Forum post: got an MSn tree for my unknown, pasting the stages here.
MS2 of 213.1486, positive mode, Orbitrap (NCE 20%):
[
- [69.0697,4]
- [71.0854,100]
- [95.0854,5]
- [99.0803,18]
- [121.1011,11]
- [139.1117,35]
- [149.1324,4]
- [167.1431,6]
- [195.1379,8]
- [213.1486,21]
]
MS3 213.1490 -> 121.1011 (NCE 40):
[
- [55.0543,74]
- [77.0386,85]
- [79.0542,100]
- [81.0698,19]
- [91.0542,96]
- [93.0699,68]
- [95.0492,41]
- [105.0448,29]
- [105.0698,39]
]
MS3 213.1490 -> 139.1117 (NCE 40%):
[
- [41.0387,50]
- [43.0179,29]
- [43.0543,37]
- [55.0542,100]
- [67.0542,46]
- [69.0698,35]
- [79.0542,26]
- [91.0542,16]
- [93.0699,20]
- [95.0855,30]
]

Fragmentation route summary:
C12H21O3+ -(C3H8O3)-> C9H13+
C12H21O3+ -(C3H6O2)-> C9H15O+
Adduct: [M+H-H2O]+
Formula: C12H22O4
Smiles: C(C)C(O)C(C)C1CCC(C(C)C(=O)O)O1
